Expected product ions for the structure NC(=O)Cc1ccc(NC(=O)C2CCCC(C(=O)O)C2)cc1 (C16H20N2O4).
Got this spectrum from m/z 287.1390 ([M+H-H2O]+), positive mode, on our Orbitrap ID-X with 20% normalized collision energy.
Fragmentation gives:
S, >30% at m/z 287.1392 [C16H19N2O3+]; 214.1227 [C14H16NO+]; 259.1440 [C15H19N2O2+]; 242.1174 [C15H16NO2+].
M, 5-30% at m/z 106.0649 [C7H8N+]; 177.0657 [C9H9N2O2+].
